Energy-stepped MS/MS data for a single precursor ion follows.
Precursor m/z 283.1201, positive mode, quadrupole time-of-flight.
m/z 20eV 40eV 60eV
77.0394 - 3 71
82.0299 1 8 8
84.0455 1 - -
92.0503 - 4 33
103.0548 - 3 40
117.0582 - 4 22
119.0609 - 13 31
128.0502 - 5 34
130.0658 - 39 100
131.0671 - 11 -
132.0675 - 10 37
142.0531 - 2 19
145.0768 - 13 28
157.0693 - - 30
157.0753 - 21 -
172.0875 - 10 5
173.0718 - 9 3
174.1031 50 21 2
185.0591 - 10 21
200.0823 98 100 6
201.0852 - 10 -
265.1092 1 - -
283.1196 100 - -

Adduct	[M+H]+
Fragments	200.0823 C11H10N3O+; 174.1031 C10H12N3+; 157.0753 C10H9N2+; 145.0768 C9H9N2+; 142.0531 C9H6N2+; 128.0502 C9H6N+; 77.0394 C6H5+
Formula	C15H14N4O2
Smiles	Cc1cnn(-c2ccccc2)c1NC(=O)Cc1ccon1
